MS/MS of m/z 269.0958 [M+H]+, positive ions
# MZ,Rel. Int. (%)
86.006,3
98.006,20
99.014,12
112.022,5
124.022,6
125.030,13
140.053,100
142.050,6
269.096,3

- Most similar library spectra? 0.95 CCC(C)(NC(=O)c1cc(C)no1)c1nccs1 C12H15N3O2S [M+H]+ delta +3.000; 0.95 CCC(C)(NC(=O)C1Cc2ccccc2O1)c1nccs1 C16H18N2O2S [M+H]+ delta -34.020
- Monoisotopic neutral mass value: 268.0882
- What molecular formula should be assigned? C12H16N2O3S
- Ion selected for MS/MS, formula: C12H17N2O3S+
- Product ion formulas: 140.053 C7H10NS+; 125.030 C6H7NS+; 124.022 C6H6NS+; 112.022 C5H6NS+; 86.006 C3H4NS+
- Groups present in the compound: carboxylic acid, amide, thiazole
- Connectivity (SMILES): CCC(C)(NC(=O)C1CC1C(=O)O)c1nccs1
- Instrument: Bruker timsTOF Pro 2
- CE: 20/40/60 eV combined
- Collision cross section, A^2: 162.2
